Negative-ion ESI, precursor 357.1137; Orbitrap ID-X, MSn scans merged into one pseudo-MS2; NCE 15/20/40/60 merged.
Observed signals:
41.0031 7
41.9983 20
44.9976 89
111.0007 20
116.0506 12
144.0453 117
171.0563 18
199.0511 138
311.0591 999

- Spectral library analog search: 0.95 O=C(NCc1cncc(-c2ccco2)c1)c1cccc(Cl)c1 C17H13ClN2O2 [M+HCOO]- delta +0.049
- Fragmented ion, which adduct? [M+Cl]-
- Composition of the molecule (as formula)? C18H18N4O2
- Parent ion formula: C18H18ClN4O2-
- Identify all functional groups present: amide, methoxy, benzene ring, pyridine, imidazole
- SMILES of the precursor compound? COc1ccc(C(=O)NCCn2ccnc2-c2cccnc2)cc1
